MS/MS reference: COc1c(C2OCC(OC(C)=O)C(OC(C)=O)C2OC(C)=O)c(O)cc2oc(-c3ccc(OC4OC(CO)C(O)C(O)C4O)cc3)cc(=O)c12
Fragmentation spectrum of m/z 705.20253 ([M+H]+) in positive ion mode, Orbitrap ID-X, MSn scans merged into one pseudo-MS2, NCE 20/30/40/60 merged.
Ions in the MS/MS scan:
363.08647:1.00[C21H15O6+] 297.07621:0.55[C17H13O5+] 381.09741:0.32[C21H17O7+] 335.09163:0.30[C20H15O5+] 97.02840:0.23[C5H5O2+] 139.03903:0.21[C7H7O3+] 319.09681:0.16 525.13959:0.15[C27H25O11+] 705.20329:0.14[C33H37O17+] 267.06539:0.13[C16H11O4+] 543.15046:0.13[C27H27O12+] 323.09170:0.12[C19H15O5+] 320.06833:0.11[C19H12O5+] 285.07623:0.10[C16H13O5+] 259.08164:0.09[C11H15O7+] 304.07348:0.08[C19H12O4+]
